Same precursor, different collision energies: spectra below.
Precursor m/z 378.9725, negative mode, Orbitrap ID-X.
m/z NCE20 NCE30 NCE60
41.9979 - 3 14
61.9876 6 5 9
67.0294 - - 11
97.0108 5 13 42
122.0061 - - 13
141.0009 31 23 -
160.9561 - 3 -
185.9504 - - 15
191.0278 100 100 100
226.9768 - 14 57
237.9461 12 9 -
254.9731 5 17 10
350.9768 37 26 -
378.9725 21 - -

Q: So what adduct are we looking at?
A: [M-H]-
Q: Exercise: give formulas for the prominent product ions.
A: 350.9768 C15H9Cl2N2O2S-; 254.9731 C10H5Cl2N2O2-; 237.9461 C10H2Cl2NO2-; 226.9768 C9H5Cl2N2O-; 122.0061 C6H4NS-; 97.0108 C5H5S-; 41.9979 CNO-
Q: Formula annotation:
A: C16H10Cl2N2O3S
Q: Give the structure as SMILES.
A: Cc1cc(C(=O)NN=Cc2coc3c(Cl)cc(Cl)cc3c2=O)cs1
Q: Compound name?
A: N'-[(6,8-dichloro-4-oxo-4H-chromen-3-yl)methylene]-5-methyl-3-thiophenecarbohydrazide
